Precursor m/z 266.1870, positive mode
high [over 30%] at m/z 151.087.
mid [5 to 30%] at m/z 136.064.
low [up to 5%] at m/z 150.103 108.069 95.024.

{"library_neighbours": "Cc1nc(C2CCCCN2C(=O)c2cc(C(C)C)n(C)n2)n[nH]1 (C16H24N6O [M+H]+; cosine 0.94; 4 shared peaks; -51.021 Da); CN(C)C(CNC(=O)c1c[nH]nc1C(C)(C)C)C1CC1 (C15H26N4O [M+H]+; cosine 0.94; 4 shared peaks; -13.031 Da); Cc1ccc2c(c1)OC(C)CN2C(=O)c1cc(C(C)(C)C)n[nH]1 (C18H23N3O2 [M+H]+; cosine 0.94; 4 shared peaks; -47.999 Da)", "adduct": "[M+H]+", "formula": "C14H23N3O2", "groups": "amide, methoxy, pyrazole", "smiles": "COCC1CCC1NC(=O)c1cc(C(C)(C)C)n[nH]1", "instrument": "Bruker timsTOF Pro 2", "collision_energy": "40 eV", "ccs": "165.9"}
